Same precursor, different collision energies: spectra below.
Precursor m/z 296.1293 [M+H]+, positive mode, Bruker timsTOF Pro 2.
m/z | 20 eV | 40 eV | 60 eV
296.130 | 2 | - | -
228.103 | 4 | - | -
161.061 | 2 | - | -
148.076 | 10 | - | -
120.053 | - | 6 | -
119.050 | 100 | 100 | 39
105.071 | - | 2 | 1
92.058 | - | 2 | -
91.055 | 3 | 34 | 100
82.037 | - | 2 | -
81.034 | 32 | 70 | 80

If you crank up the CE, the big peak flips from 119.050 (C8H7O+) to 91.055 (C7H7+).
{"fragments": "148.076 C9H10NO+, 119.050 C8H7O+, 91.055 C7H7+, 81.034 C5H5O+", "formula": "C18H17NO3", "smiles": "Cc1ccc(C(=O)N(Cc2ccco2)Cc2ccco2)cc1", "name": "N,N-bis[(furan-2-yl)methyl]-4-methylbenzamide"}
